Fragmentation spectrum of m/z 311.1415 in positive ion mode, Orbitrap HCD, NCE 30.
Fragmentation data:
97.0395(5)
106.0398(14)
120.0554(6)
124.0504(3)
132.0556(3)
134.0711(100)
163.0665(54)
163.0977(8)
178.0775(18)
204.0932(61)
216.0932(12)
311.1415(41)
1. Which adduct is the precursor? [M+H]+
2. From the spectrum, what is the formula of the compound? C16H15FN6
3. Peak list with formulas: 216.0932 C12H11FN3+, 204.0932 C11H11FN3+, 178.0775 C9H9FN3+, 134.0711 C7H8N3+, 106.0398 C5H4N3+
4. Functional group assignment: benzene ring, pyrimidine, aryl fluoride
5. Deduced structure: c1c(F)ccc2ncnc(N(C)C3CN(c4cnccn4)C3)c12
